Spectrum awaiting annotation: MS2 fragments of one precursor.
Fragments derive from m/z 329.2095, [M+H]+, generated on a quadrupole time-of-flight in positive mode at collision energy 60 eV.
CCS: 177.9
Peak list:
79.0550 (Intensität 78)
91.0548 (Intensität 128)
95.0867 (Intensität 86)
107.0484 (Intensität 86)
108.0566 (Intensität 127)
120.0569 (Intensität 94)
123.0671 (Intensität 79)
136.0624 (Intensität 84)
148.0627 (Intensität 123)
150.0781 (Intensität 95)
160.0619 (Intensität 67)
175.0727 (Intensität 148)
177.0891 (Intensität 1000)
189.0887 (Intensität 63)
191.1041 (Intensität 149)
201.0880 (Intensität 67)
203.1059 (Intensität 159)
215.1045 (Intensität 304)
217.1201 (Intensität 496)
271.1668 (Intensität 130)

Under [M+H]+, neutral M equals 329.2095 - 1.0073 = 328.2022 Da.
Accurate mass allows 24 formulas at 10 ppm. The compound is C17H24N6O (+3.2 ppm, 9 rings plus double bonds).
Sub-formulas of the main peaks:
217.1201 C10H13N6+, loss of C7H12O
215.1045 C10H11N6+, loss of C7H14O
203.1059 C9H11N6+, loss of C8H14O
177.0891 C7H9N6+, loss of C10H16O
150.0781 C6H8N5+, loss of C11H17NO
148.0627 C6H6N5+, loss of C11H19NO
108.0566 C5H6N3+, loss of C12H19N3O
95.0867 C7H11+, loss of C10H14N6O
91.0548 C7H7+, loss of C10H18N6O
All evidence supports C17H24N6O with the connectivity n1nc(N2CC3CC=CCC3C2)n(CCOC)c1-c1ccnn1C.
